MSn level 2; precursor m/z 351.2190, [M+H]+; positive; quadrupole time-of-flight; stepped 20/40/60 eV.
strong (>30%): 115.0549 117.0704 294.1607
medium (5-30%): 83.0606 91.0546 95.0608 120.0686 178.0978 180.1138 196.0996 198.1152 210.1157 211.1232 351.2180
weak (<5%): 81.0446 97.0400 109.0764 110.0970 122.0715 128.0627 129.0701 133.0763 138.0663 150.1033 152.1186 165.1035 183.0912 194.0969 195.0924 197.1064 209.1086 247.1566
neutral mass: 350.2107
formula: C21H26N4O
fragments: 294.1607 C18H20N3O+; 211.1232 C14H15N2+; 180.1138 C9H14N3O+; 117.0704 C9H9+; 115.0549 C9H7+; 95.0608 C5H7N2+; 91.0546 C7H7+; 83.0606 C4H7N2+
smiles: Cn1ccnc1C1C(NCC=Cc2ccccc2)CCC(=O)N1C1CC1
name: (5R,6R)-1-cyclopropyl-6-(1-methyl-1H-imidazol-2-yl)-5-[(3-phenylprop-2-en-1-yl)amino]piperidin-2-one
